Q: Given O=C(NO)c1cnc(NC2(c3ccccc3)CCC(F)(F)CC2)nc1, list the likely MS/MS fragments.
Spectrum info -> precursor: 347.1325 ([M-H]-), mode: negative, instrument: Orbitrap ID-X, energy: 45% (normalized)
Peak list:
Peak m/z | relative abundance | annotation
57.9931 | 50 | CNO2-
92.0252 | 22 | C4H2N3-
94.0408 | 14 | C4H4N3-
108.0202 | 17 | C4H2N3O-
108.0439 | 6 | C4H4N4-
111.0201 | 4 | 
121.0281 | 4 | C5H3N3O-
122.0359 | 9 | C5H4N3O-
135.0312 | 19 | C5H3N4O-
152.0340 | 100 | C5H4N4O2-
347.1338 | 4 | C17H17F2N4O2-
